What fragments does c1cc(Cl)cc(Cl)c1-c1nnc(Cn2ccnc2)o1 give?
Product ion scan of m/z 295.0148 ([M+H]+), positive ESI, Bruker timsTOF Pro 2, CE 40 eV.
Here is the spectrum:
69.045=15 C3H5N2+ | 81.045=27 C4H5N2+ | 135.001=8 | 136.008=19 | 170.977=12 | 172.956=100
CCS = 170.8
